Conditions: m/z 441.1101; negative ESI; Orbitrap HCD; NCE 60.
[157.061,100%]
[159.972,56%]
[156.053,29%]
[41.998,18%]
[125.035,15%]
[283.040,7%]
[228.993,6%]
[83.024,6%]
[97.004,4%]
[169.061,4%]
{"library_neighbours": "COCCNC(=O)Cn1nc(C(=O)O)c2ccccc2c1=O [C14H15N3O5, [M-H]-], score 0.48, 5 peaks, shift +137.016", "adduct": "[M-H]-", "formula": "C19H24Cl2N4O4", "fragments": "125.035 C5H5N2O2-; 97.004 C3HN2O2-; 83.024 C3H3N2O-; 41.998 CNO-", "diagnostic_ions": "41.998 = cyanate", "smiles": "COCCN1C(=O)CN(C2CCN(CC(=O)Nc3ccc(Cl)c(Cl)c3)CC2)C1=O"}
